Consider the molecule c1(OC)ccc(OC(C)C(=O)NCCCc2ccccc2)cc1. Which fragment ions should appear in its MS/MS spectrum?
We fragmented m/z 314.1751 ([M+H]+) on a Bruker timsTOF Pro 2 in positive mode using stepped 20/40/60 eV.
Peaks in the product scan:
77.0385|180;86.0601|86;87.0678|382;91.0542|770;108.0570|89;109.0285|163;117.0701|520;119.0494|180;119.0857|250;123.0806|147;124.0523|182;136.0521|100;136.1125|581;145.1014|116;151.0759|999;162.0920|99;162.1283|142;190.1232|348;191.1304|214;314.1752|396
